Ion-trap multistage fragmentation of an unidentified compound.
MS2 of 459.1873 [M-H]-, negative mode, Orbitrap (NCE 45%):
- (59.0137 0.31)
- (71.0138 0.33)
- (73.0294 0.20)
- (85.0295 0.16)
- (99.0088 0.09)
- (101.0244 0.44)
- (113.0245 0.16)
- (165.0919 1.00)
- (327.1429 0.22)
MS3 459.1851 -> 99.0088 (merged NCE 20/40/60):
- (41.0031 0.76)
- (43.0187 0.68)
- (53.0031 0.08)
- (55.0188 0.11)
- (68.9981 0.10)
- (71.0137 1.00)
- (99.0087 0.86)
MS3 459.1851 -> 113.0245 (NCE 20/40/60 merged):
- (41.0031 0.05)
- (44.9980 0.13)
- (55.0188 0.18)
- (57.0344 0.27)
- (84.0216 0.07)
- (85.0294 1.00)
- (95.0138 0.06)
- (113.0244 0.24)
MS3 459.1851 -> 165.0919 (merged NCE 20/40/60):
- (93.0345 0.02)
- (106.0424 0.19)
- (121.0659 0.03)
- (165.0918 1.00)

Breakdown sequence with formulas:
C21H31O11- -(C17H28O8)-> C4H3O3-
C21H31O11- -(C16H26O8)-> C5H5O3-
C21H31O11- -(C11H18O9)-> C10H13O2-
What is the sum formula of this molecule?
C21H32O11
Superclass/class:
Fatty acyl glycosides
NP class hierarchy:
Shikimates and Phenylpropanoids / Phenylethanoids (C6-C2)
Give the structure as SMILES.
CC(CCc1ccc(O)cc1)OC1OC(COC2OCC(O)(CO)C2O)C(O)C(O)C1O
